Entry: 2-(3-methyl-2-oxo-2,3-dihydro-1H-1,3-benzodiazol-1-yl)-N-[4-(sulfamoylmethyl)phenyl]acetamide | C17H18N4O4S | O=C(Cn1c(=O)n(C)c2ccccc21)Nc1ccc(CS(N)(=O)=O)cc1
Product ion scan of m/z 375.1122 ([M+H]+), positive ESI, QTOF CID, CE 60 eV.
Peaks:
> 30 %: [161.0714 [C9H9N2O+] 133.0763 [C8H9N2+]]
5–30 %: [92.0494 [C6H6N+]]
≤ 5 %: [106.0651 [C7H8N+] 91.0541 [C7H7+] 118.0531 [C7H6N2+] 65.0391 132.0683 [C8H8N2+]]
CCS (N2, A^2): 180.6
